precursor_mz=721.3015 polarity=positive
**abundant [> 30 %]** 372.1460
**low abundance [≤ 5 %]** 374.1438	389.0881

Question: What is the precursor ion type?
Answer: [2M+Na]+
Question: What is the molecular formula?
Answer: C18H24ClN3O2
Question: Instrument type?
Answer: Bruker timsTOF Pro 2
Question: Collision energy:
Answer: 20/40/60 eV combined
Question: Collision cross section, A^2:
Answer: 258.9
